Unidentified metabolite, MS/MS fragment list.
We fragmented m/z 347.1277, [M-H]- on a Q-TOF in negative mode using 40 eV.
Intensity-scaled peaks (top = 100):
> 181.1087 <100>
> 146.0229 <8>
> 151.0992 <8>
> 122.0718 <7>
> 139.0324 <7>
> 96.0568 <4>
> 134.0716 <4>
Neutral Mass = 348.1353
Precursor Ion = C17H20ClN4O2-
Formula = C17H21ClN4O2
Rdbe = 9
Smiles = c1(C2OCCC2CNC(=O)Cc2c(C)cccc2Cl)nnc(C)[nH]1
Name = 2-(2-chloro-6-methylphenyl)-N-{[(2S,3S)-2-(5-methyl-4H-1,2,4-triazol-3-yl)oxolan-3-yl]methyl}acetamide
